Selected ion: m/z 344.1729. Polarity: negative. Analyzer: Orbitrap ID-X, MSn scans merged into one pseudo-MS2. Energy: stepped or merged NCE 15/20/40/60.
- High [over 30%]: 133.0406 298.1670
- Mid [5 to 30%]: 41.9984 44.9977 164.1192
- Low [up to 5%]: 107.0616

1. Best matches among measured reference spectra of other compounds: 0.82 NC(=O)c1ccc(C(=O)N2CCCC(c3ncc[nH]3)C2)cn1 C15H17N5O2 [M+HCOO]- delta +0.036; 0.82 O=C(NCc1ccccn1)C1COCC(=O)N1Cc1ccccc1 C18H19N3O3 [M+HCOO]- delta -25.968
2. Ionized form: [M+HCOO]-
3. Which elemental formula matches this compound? C16H21N5O
4. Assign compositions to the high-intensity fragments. 298.1670 C16H20N5O-; 164.1192 C9H14N3-; 133.0406 C7H5N2O-; 41.9984 CNO-
5. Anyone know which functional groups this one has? urea, pyridine, pyrrolidine, pyrazole
6. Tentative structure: Cc1cc(NC(=O)N2CCC(Cc3cnn(C)c3)C2)ccn1
